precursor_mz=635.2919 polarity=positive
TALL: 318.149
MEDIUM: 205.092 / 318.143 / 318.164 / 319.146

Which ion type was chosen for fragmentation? [2M+H]+. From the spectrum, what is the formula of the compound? C18H20FNO3. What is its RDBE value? 9. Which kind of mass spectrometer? Bruker timsTOF Pro 2. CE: 20 eV. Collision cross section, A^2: 245.5.
